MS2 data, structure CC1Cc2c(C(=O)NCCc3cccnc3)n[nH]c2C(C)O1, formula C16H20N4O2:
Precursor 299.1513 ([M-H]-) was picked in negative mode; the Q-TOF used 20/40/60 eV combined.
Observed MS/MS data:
**MAJOR (>30%)** 194.0930, 299.1513, 150.0676
**MODERATE (5-30%)** 255.1244, 107.0611
**MINOR (<5%)** 92.0504, 151.0877
Collision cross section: 189.1
